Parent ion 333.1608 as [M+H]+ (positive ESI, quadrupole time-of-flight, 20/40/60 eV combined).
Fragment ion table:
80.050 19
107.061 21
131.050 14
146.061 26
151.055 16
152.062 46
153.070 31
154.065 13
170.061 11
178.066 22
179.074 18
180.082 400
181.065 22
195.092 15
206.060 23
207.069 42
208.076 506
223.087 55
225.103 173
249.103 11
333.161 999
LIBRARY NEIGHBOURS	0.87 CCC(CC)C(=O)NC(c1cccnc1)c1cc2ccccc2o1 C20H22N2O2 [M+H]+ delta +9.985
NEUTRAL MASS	332.1525
CANDIDATE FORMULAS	C20H25ClO2 (-2.4 ppm), C21H20N2O2 (+3.1 ppm), C10H20N8O5 (-6.4 ppm); 51 CHNOPSFCl formulas within 10 ppm
FORMULA	C21H20N2O2
SMILES	O=C(CC1C=CCC1)NC(c1cccnc1)c1cc2ccccc2o1
